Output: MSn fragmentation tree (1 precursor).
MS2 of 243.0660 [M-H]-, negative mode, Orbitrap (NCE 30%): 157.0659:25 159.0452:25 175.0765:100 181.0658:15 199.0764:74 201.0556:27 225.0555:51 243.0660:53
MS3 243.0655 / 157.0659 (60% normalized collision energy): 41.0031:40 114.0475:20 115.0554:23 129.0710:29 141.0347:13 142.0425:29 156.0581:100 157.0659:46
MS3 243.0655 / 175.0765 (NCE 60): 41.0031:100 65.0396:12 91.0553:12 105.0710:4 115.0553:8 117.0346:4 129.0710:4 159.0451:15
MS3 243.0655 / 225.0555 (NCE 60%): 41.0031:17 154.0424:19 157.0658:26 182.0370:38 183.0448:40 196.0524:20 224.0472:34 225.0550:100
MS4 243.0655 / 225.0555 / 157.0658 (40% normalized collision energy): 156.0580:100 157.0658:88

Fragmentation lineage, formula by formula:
C14H11O4-, minus H2O gives C14H9O3-
formula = C14H12O4
name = Oxyresveratrol
smiles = Oc1cc(O)cc(C=Cc2ccc(O)cc2O)c1
main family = Moraceae
